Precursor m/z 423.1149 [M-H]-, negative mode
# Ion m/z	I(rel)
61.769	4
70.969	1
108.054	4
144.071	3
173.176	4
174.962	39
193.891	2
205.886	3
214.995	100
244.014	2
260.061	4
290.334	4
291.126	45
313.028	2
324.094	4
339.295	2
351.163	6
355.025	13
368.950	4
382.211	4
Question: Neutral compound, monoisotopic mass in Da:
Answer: 424.1224
Question: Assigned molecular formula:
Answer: C20H25ClN2O4S
Question: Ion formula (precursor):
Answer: C20H24ClN2O4S-
Question: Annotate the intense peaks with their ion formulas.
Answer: 214.995 C9H8ClO2S-, 174.962 C6H4ClO2S-
Question: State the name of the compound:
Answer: 1-(4-chlorobenzenesulfonyl)-N-(1-cyclohexyl-5-oxopyrrolidin-3-yl)cyclopropane-1-carboxamide
Question: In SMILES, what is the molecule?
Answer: O=C1CC(NC(=O)C2(S(=O)(=O)c3ccc(Cl)cc3)CC2)CN1C1CCCCC1
Question: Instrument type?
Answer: Bruker timsTOF Pro 2
Question: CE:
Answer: 20 eV
Question: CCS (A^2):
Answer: 203.2
